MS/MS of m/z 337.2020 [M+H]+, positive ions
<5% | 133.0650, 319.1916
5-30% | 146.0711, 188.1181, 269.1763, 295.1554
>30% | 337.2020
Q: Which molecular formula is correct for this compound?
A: C20H24N4O
Q: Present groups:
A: amide; benzene ring; pyridine; imidazole
Q: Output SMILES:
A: Cc1cc(C)cc(C(=O)NCCc2nc3cccnc3n2C(C)C)c1
Q: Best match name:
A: 3,5-DIMETHYL-N-{2-[3-(PROPAN-2-YL)-3H-IMIDAZO[4,5-B]PYRIDIN-2-YL]ETHYL}BENZAMIDE
Q: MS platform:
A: Orbitrap ID-X
Q: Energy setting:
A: NCE 20
